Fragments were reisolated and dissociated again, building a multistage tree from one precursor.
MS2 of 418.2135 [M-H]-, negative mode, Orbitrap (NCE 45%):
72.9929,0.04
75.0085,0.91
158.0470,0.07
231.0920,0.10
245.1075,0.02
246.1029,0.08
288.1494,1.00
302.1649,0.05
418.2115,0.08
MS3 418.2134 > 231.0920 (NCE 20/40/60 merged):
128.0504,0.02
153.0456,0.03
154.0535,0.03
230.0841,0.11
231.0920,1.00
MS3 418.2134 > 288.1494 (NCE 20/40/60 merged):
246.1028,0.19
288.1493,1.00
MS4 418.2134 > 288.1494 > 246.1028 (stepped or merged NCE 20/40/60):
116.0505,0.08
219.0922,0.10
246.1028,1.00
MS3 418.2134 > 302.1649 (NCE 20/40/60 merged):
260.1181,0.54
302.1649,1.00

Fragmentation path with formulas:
C25H28N3O3- -(C9H17NO3)-> C16H11N2-
C25H28N3O3- -(C6H10O3)-> C19H18N3- -(C3H6)-> C16H12N3-
C25H28N3O3- -(C5H8O3)-> C20H20N3-
Molecular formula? C25H29N3O3
Which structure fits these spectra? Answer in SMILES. CC(C)N(CCCCOCC(=O)O)c1cnc(-c2ccccc2)c(-c2ccccc2)n1
